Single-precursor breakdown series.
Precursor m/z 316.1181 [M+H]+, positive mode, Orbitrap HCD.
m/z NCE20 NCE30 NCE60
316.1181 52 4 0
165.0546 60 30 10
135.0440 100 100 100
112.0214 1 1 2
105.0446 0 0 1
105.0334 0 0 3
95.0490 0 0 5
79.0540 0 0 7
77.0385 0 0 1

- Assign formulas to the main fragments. 165.0546 C9H9O3+, 135.0440 C8H7O2+
- Suggest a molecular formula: C17H17NO5
- Canonical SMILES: COc1cccc(OC)c1C(=O)NCc1ccc2c(c1)OCO2
